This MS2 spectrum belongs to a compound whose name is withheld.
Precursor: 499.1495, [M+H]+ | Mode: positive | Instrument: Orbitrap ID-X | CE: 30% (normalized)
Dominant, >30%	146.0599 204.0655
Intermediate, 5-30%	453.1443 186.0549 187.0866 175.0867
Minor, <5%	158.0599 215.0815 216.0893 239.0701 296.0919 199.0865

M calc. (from [M+H]+): 499.1495 - 1.0073 = 498.1422 Da
Accurate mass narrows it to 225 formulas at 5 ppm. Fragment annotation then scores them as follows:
C18H20F2N8O7 -0.2 ppm, 100%
C20H26N4O9S +0.3 ppm, 100%
C28H22N2O7 -1.0 ppm, 100%
Fragment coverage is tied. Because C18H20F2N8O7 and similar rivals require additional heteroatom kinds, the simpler C28H22N2O7 is chosen (-1.0 ppm; RDBE 19).
Annotated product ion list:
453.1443 C27H21N2O5+, loss of formic acid (or H2O + CO) (CH2O2)
204.0655 C11H10NO3+, loss of C17H13NO4
187.0866 C11H11N2O+, loss of C17H12O6
186.0549 C11H8NO2+, loss of C17H15NO5
146.0599 C9H8NO+, loss of C19H15NO6
Fragment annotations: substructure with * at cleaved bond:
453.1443 *C(Cc1c[nH]c2ccc(O)cc12)NC(=O)COc1ccc2c(-c3ccccc3)cc(=O)oc2c1
204.0655 *C(Cc1c[nH]c2ccc(O)cc12)C(=O)O
146.0599 *Cc1c[nH]c2ccc(O)cc12
The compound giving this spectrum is EiM07-29406, C28H22N2O7, SMILES C(=O)(O)C(Cc1c[nH]c2ccc(O)cc12)NC(=O)COc1ccc2c(-c3ccccc3)cc(=O)oc2c1.
